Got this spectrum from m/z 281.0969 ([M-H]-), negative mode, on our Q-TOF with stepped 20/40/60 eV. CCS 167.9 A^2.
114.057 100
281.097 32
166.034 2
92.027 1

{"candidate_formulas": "C11H12F2N6O (+0.4 ppm), C13H18N2O3S (+1.3 ppm), C11H15FN6S (-7.5 ppm), C15H16F2O3 (-9.1 ppm); 32 CHNOPSFCl formulas within 10 ppm", "formula": "C13H18N2O3S", "fragments": "114.057 C5H8NO2-", "smiles": "Cc1nc(CCCC(=O)N2CCCC2C(=O)O)cs1"}
